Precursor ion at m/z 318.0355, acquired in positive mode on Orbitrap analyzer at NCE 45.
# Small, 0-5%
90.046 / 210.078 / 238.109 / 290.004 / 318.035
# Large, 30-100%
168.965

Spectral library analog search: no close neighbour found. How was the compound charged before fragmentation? [M+H]+. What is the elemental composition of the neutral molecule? C13H12BrN5. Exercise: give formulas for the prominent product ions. 238.109 C13H12N5+, 168.965 C7H6Br+. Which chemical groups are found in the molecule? benzene ring, pyrazole, pyrimidine, aryl bromide. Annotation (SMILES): Cn1ncc2c(NCc3cccc(Br)c3)ncnc21.
